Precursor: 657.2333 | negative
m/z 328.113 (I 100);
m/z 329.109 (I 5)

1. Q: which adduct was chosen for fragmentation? [2M-H]-
2. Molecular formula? C17H19N3O2S
3. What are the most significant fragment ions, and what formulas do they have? 328.113 C17H18N3O2S-
4. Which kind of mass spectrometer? Bruker timsTOF Pro 2
5. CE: 20 eV
6. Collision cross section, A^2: 251.7
